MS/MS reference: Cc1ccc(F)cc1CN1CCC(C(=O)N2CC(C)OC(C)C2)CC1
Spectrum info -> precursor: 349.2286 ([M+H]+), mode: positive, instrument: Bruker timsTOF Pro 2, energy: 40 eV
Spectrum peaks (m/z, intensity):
123.061|100 / 234.129|30 / 206.135|7 / 103.054|3 / 116.107|3 / 349.229|2
